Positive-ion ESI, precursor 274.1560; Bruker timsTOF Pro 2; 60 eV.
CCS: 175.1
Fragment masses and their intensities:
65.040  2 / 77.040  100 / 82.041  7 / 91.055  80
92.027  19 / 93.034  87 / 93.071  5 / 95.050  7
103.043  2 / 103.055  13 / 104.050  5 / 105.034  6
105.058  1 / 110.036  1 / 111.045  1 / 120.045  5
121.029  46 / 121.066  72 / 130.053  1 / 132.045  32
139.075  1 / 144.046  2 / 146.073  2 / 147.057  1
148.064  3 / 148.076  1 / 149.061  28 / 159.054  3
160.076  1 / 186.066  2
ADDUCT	[M+H]+
FORMULA	C15H19N3O2
NAME	3-ethoxy-N-[1-(propan-2-yl)-1H-pyrazol-4-yl]benzamide
SMILES	CCOc1cccc(C(=O)Nc2cnn(C(C)C)c2)c1
